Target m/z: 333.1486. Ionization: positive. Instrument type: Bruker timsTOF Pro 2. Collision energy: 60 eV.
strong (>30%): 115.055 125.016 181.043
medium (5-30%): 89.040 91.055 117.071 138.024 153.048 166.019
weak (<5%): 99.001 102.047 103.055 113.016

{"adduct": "[M+H]+", "formula": "C17H21ClN4O", "rdbe": "9", "smiles": "CC(C)c1ccc(C(=O)N2CCCC(c3nnc[nH]3)C2)cc1Cl"}
